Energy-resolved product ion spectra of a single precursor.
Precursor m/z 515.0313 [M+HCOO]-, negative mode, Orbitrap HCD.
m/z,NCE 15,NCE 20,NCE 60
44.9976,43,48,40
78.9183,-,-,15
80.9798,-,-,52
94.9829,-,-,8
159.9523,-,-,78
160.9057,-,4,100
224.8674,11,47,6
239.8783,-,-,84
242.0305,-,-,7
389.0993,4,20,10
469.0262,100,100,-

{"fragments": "469.0262 C19H22BrN2O3S2-; 389.0993 C19H21N2O3S2-; 239.8783 C4H3BrNO2S2-; 224.8674 C4H2BrO2S2-; 80.9798 C4HS-; 78.9183 Br-", "formula": "C19H23BrN2O3S2", "smiles": "Cc1ccccc1CNC(=O)C1(C)CCN(S(=O)(=O)c2ccc(Br)s2)CC1", "name": "1-[(5-BROMOTHIOPHEN-2-YL)SULFONYL]-4-METHYL-N-[(2-METHYLPHENYL)METHYL]PIPERIDINE-4-CARBOXAMIDE"}
